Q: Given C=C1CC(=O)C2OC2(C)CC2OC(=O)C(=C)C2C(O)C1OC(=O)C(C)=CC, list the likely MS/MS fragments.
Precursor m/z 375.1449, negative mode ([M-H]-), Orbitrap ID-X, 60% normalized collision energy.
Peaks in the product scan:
strong (>30%): 99.0448
medium (5-30%): 69.0342 163.0761
